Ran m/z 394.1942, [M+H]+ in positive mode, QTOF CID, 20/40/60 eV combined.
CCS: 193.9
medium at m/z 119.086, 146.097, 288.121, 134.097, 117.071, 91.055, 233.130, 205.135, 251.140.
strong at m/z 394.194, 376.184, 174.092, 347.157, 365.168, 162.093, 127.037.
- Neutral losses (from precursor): H2O (water) to 376.184
- Elemental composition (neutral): C20H25F2N3O3
- Functional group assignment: amide, secondary amine, benzene ring, piperidine, aryl fluoride
- Top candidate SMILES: CC(=O)NCC12CC(C(=O)NCc3cccc(F)c3F)(C1)C1(CCNCC1)O2
